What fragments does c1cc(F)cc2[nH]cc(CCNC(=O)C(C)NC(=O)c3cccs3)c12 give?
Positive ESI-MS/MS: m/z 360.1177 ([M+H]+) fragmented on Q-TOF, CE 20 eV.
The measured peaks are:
110.991 / 114, 154.033 / 452, 162.072 / 1000 "C10H9FN+", 179.099 / 457 "C10H12FN2+", 182.027 / 391 "C8H8NO2S+"
Collision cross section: 174.1
